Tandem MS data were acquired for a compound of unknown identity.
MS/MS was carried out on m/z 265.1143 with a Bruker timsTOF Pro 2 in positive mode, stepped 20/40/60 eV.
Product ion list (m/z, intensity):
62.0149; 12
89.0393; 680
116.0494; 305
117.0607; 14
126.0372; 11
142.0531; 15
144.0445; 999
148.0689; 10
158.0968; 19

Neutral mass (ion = [M+H]+): 265.1143 - 1.0073 = 264.1070 Da.
Candidates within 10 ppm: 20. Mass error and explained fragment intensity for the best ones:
C14H14F2N2O -1.5 ppm, 99%
C7H11F3N8 +4.3 ppm, 99%
C9H12N8O2 -4.9 ppm, 98%
C12H16N4OS +9.6 ppm, 99%
Equally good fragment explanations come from C14H14F2N2O and C7H11F3N8. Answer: C14H14F2N2O, with -1.5 ppm error and RDBE 8.
Fragment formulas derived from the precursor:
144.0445 C9H6NO+, loss of C5H9F2N
116.0494 C8H6N+, loss of C6H9F2NO
Each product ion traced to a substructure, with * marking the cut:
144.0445 *C(=O)c1cc2ccccc2[nH]1
116.0494 *c1cc2ccccc2[nH]1
With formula C14H14F2N2O, the structure that explains the spectrum is O=C(c1cc2ccccc2[nH]1)N(CC(F)F)C1CC1.
